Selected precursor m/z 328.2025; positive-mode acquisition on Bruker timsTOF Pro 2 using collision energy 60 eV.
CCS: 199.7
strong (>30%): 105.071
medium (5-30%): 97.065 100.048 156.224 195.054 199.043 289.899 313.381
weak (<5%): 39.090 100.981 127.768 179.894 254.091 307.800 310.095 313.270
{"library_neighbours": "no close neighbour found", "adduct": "[M+H]+", "formula": "C19H25N3O2", "fragments": "105.071 C8H9+", "rdbe": "9", "smiles": "CCC(CC)n1nc(C(=O)NC2CCOc3ccccc32)cc1C", "name": "N-(3,4-dihydro-2H-1-benzopyran-4-yl)-5-methyl-1-(pentan-3-yl)-1H-pyrazole-3-carboxamide"}
